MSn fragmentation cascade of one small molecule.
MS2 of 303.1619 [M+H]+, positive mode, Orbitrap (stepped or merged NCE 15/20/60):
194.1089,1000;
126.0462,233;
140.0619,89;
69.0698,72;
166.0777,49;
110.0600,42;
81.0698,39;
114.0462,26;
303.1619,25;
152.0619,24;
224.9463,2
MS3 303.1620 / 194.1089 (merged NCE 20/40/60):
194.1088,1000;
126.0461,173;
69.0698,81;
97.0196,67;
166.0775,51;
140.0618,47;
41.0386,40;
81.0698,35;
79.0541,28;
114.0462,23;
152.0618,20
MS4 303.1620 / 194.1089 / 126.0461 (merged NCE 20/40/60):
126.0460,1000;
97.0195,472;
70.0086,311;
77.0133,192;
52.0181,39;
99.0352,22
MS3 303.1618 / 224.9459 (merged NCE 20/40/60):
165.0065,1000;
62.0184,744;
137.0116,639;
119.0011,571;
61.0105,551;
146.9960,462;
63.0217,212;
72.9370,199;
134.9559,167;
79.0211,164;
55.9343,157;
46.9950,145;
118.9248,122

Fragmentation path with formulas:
C16H20FN4O+, minus C6H7NO gives C10H13FN3+, minus C5H8 gives C5H5FN3+
What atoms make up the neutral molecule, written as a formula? C16H19FN4O
SMILES: Cc1cnccc1OCC1CCN(c2ncncc2F)CC1
Compound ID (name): 5-fluoro-4-(4-{[(3-methylpyridin-4-yl)oxy]methyl}piperidin-1-yl)pyrimidine
